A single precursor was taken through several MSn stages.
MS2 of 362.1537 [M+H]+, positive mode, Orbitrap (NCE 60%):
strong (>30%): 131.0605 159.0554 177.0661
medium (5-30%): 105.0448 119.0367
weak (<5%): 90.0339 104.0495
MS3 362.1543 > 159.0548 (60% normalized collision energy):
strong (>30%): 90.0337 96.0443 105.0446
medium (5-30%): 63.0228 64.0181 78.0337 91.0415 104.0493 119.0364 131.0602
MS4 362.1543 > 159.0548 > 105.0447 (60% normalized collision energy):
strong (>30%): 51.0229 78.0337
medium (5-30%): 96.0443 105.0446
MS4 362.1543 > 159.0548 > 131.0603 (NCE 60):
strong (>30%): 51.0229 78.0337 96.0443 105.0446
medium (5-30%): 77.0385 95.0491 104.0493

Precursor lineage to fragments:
C18H24N3O3S+ -(C9H17NO2S)-> C9H7N2O+ -(C3H2O)-> C6H5N2+
C18H24N3O3S+ -(C9H17NO2S)-> C9H7N2O+ -(CO)-> C8H7N2+
{"formula": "C18H23N3O3S", "smiles": "c1cccc2c(C(=O)N3CCS(=O)(=O)C4(CCCCC4)C3)nc(C)n12"}
